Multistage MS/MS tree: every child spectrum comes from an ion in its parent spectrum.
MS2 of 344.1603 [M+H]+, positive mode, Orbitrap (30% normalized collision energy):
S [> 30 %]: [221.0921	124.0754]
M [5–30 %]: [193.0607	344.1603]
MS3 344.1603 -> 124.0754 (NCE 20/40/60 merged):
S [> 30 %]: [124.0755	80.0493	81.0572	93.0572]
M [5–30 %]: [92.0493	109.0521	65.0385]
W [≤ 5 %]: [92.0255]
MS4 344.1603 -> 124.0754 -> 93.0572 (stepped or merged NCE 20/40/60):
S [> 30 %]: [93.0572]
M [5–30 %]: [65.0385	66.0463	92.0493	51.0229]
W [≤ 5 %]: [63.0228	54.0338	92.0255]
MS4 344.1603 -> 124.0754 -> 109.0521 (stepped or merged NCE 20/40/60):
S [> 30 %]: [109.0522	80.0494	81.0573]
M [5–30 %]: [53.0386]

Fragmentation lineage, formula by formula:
C18H22N3O4+ -(C11H12N2O3)-> C7H10NO+ -(CH3O)-> C6H7N+
C18H22N3O4+ -(C11H12N2O3)-> C7H10NO+ -(CH3)-> C6H7NO+
Question: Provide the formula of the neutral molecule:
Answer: C18H21N3O4
Question: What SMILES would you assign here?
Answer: N(C(=O)Nc1cccc(OC)c1)c1cc(C(=O)OCC)c(C)nc1C
